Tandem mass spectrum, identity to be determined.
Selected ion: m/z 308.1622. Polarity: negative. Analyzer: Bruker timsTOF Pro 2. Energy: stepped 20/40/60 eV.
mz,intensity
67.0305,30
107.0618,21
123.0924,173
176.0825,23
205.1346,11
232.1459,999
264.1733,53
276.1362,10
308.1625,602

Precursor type [M-H]-; M(neutral) = 308.1622 + 1.0073 = 309.1695 Da.
Tolerance 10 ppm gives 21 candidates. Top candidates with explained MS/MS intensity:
C12H24FN3O5 -1.7 ppm, 96%
C15H23N3O4 +2.0 ppm, 100%
C10H24ClN7O2 +4.8 ppm, 96%
C9H24N7O3P +5.3 ppm, 100%
C10H21F2N7O2 -9.7 ppm, 97%
Equal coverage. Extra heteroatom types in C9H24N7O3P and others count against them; C15H23N3O4 stands (+2.0 ppm, RDBE 6).
My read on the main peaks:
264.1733 C14H22N3O2-, loss of carbon dioxide (CO2)
232.1459 C13H18N3O-, loss of C2H4O3
123.0924 C7H11N2-, loss of C8H11NO4
67.0305 C3H3N2-, loss of C12H19NO4
Fragmentation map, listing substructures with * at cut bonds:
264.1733 *CC1CC(OC)CN1C(=O)c1cnn(C(C)(C)C)c1
232.1459 *CC1CC(*)CN1C(=O)c1cnn(C(C)(C)C)c1
123.0924 *c1cnn(C(C)(C)C)c1
67.0305 *c1cnn(*)c1
Identified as COC1CC(CC(=O)O)N(C(=O)c2cnn(C(C)(C)C)c2)C1 (molecular formula C15H23N3O4).
Stereochemistry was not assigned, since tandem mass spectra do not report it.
